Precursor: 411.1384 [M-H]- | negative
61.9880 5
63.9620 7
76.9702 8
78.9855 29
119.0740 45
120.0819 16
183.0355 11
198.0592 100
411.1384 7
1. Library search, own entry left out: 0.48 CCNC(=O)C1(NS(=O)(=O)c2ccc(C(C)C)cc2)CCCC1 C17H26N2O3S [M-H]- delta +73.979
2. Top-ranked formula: C22H24N2O4S
3. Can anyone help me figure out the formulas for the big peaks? 198.0592 C9H12NO2S-; 119.0740 C8H9N-; 78.9855 CH3O2S-
4. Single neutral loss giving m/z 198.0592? C13H11NO2
5. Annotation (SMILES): Cc1ccc(N(Cc2ccc(C(=O)NCc3ccco3)cc2)S(C)(=O)=O)cc1C
6. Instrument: Orbitrap ID-X, MSn scans merged into one pseudo-MS2
7. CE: merged NCE 20/30/40/60
